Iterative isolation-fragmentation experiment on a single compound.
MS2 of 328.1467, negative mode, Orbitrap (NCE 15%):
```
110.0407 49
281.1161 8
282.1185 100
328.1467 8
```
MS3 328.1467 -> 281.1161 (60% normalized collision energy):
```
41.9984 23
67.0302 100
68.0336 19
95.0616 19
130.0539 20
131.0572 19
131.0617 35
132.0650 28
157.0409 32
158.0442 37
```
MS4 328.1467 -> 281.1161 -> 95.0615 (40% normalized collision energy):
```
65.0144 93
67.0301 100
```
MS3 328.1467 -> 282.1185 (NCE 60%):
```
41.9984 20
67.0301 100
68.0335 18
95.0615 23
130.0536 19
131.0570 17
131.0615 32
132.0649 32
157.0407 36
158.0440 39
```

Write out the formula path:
C18H19FN3O2- -(C2H4F)-> C16H15N3O2- -(C11H8NO2)-> C5H7N2-
C18H19FN3O2- -(CH4NO)-> C17H15FN2O-
adduct	[M-H]-
formula	C18H20FN3O2
smiles	COc1ccccc1N1CCC(NC(=O)Nc2cccc(F)c2)C1
